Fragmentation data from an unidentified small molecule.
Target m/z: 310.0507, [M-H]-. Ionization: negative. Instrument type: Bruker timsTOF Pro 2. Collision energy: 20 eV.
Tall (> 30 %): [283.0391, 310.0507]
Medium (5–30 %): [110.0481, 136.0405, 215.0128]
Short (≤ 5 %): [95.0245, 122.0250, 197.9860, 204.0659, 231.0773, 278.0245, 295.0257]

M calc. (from [M-H]-): 310.0507 + 1.0073 = 311.0580 Da
Candidate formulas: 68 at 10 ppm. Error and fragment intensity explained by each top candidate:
C11H11FN5O3P -1.2 ppm, 100%
C12H13N3O5S +1.2 ppm, 100%
C14H10N5O2P +2.5 ppm, 100%
Although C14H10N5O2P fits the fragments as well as C12H13N3O5S does, the formula is C12H13N3O5S (+1.2 ppm, RDBE 8).
Going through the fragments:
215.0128 C7H7N2O4S-, loss of C5H5NO
136.0405 C7H6NO2-, loss of C5H6N2O3S
110.0481 C5H6N2O-, loss of C7H6NO4S
Possible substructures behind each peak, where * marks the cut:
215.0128 *NS(=O)(=O)Cc1cccc([N+](=O)[O-])c1
136.0405 *Cc1cccc([N+](=O)[O-])c1
110.0481 *Nc1onc(C)c1C
Answer: C12H13N3O5S, Cc1noc(NS(=O)(=O)Cc2cccc([N+](=O)[O-])c2)c1C
